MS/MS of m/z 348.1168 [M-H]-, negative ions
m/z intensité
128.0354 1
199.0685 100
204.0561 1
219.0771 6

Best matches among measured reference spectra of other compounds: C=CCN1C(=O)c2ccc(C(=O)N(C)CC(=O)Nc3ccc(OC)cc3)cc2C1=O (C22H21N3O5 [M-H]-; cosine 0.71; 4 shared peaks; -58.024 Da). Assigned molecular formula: C17H17F2N3O3. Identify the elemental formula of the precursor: C17H16F2N3O3-. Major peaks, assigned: 219.0771 C11H11N2O3-; 199.0685 C9H9F2N2O-. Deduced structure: COc1cccc(CC(=O)N(C)CC(=O)Nc2cc(F)cc(F)c2)n1. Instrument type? Bruker timsTOF Pro 2. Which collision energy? 20 eV. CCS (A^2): 186.1.
